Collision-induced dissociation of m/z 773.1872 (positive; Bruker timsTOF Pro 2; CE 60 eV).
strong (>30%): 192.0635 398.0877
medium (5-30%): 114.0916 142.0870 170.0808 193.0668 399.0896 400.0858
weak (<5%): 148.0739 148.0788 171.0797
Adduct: [2M+Na]+
Formula: C18H18ClN3O4
Smiles: C(c1nc(-c2cc3cc(Cl)cc(C)c3o2)no1)N1CCCCC(O)C1=O
